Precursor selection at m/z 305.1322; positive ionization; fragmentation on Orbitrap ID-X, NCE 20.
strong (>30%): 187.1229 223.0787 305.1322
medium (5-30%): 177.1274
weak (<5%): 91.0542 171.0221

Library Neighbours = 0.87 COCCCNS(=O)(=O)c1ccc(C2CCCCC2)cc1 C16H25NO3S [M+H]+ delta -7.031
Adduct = [M+H]+
Candidate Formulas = C16H17F5 (-0.4 ppm), C16H20N2O2S (+1.2 ppm), C11H15F3N6O (-3.4 ppm), C13H18F6O (-4.1 ppm); 22 CHNOPSFCl formulas within 5 ppm
Formula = C16H20N2O2S
Precursor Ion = C16H21N2O2S+
Fragments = 223.0787 C12H15O2S+
Smiles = Cc1ccn(S(=O)(=O)c2ccc(C3CCCCC3)cc2)n1
